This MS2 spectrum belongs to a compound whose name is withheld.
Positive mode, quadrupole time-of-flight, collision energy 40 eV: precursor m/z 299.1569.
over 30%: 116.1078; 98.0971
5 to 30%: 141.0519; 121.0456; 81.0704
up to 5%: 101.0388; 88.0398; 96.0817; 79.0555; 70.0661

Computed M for [M+H]+: 299.1569 - 1.0073 = 298.1496
formula_candidates=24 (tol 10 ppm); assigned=C15H20F2N2O2; error=+1.1 ppm; rdbe=6
Major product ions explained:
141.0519 C8H7F2+, loss of C7H14N2O2
116.1078 C6H14NO+, loss of C9H7F2NO
101.0388 C8H5+, loss of C7H16F2N2O2
98.0971 C6H12N+, loss of C9H9F2NO2
81.0704 C6H9+, loss of C9H12F2N2O2
Cleavage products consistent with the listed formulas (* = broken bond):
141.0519 *CCc1cc(F)ccc1F
116.1078 *N1CCCC(CO)C1
98.0971 *CC1CCCN(*)C1
Final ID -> O=C(NCCc1cc(F)ccc1F)N1CCCC(CO)C1 | C15H20F2N2O2
